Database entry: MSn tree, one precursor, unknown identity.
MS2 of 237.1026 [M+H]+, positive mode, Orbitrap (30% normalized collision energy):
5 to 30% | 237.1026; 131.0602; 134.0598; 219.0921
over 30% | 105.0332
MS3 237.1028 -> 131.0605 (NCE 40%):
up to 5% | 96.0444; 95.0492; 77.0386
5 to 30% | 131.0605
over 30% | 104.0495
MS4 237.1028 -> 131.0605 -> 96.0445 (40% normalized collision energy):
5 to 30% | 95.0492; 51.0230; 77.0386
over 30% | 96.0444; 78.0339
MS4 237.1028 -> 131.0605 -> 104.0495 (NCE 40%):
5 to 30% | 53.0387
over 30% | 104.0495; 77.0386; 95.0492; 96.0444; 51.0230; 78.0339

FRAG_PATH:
C15H13N2O+ -(C7H6O)-> C8H7N2+ -(CHN)-> C7H6N+
Neutral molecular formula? C15H12N2O. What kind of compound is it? Organoheterocyclic compounds > Indoles and derivatives > Indoles. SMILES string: O=C(Nc1ccc2[nH]ccc2c1)c1ccccc1. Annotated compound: N-(1H-indol-5-yl)benzamide.
